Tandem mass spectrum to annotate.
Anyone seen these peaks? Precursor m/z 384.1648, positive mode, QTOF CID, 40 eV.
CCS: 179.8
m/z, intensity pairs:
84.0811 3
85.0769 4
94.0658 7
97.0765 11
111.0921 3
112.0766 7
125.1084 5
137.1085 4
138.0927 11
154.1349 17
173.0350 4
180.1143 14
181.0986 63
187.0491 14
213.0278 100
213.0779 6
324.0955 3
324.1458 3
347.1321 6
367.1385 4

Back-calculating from [M+H]+, 384.1648 - 1.0073 yields a neutral mass of 383.1575 Da.
Accurate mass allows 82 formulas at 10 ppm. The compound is C17H20F3N5O2 (+1.6 ppm, 9 rings plus double bonds).
Working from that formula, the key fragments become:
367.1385 C17H18F3N4O2+, loss of ammonia (H3N)
347.1321 C17H17F2N4O2+, loss of FH4N
213.0278 C9H4F3N2O+, loss of C8H17N3O
181.0986 C9H13N2O2+, loss of C8H8F3N3
154.1349 C8H16N3+, loss of C9H5F3N2O2
125.1084 C7H13N2+, loss of C10H8F3N3O2
112.0766 C6H10NO+, loss of C11H11F3N4O
97.0765 C5H9N2+, loss of C12H12F3N3O2
85.0769 C4H9N2+, loss of C13H12F3N3O2
Give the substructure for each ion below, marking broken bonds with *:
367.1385 *CCNC(=O)C1CCCN(C(=O)c2c(C(F)(F)F)nc3ccccn23)C1
213.0278 *C(=O)c1c(C(F)(F)F)nc2ccccn12
181.0986 *CCNC(=O)C1CCCN(C(*)=O)C1
Identified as NCCNC(=O)C1CCCN(C(=O)c2c(C(F)(F)F)nc3ccccn23)C1 (molecular formula C17H20F3N5O2).
